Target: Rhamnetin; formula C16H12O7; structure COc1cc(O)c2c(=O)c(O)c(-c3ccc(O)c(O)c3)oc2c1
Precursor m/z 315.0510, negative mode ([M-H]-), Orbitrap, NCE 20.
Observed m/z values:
- S (30-100%): 315.0497 [C16H11O7-]
- M (5-30%): 165.0187 [C8H5O4-], 193.0134 [C9H5O5-]
- W (0-5%): 121.0288, 300.0265 [C15H8O7-]
